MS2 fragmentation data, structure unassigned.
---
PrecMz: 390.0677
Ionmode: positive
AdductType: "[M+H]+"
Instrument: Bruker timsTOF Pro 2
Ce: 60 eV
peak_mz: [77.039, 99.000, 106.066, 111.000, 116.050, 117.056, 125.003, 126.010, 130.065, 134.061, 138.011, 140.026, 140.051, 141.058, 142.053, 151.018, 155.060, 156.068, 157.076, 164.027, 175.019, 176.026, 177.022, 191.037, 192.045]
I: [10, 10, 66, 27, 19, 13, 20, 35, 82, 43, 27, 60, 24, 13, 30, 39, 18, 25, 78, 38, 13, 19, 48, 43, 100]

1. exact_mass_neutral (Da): 389.0601
2. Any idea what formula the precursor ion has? C18H17ClN3O3S+
3. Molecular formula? C18H16ClN3O3S
4. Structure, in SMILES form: Cc1c(S(=O)(=O)Nc2ccc3c(c2)COC3)cnn1-c1ccccc1Cl
